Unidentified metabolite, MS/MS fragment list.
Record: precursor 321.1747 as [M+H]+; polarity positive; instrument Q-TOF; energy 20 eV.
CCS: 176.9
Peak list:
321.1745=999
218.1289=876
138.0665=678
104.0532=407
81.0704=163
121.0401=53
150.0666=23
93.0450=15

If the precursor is [M+H]+, then M = 321.1747 - 1.0073 = 320.1674 Da.
Accurate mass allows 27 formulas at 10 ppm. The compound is C16H24N4OS (+1.1 ppm, 7 rings plus double bonds).
Fragment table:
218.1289 C12H16N3O+, loss of C4H9NS
138.0665 C6H8N3O+, loss of C10H17NS
121.0401 C6H5N2O+, loss of C10H20N2S
104.0532 C4H10NS+, loss of C12H15N3O
81.0704 C6H9+, loss of C10H16N4OS
Verdict: C1CCC(CNC(=O)c2cnc(C)cn2)(N2CCSCC2)C1 (formula C16H24N4OS).
